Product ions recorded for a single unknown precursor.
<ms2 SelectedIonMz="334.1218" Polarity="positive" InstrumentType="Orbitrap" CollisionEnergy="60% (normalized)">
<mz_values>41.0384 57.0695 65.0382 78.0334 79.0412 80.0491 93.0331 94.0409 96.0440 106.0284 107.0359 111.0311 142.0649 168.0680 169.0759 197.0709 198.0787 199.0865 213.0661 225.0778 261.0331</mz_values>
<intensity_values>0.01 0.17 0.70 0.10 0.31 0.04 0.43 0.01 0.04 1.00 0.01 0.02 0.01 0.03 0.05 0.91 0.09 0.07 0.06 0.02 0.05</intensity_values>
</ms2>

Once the [M+H]+ adduct is accounted for, M = 334.1218 - 1.0073 = 333.1145 Da.
We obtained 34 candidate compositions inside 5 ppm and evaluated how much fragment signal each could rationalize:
C16H19N3O3S -0.6 ppm, 99%
C14H13F2N7O -1.3 ppm, 98%
C10H20N7O2PS +2.5 ppm, 98%
C9H16FN9O2S +4.1 ppm, 99%
C11H14F3N7O2 -4.8 ppm, 98%
Coverage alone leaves C16H19N3O3S and C9H16FN9O2S tied. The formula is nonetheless C16H19N3O3S (-0.6 ppm, RDBE 9).
Working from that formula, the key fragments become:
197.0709 C12H9N2O+, loss of C4H11NO2S
106.0284 C6H4NO+, loss of C10H16N2O2S
79.0412 C5H5N+, loss of C11H15N2O3S
78.0334 C5H4N+, loss of C11H16N2O3S
57.0695 C4H9+, loss of C12H11N3O3S; butyl cation
The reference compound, CC(C)(C)NS(=O)(=O)c1ccc(NC(=O)c2ccncc2)cc1, has the formula C16H19N3O3S.
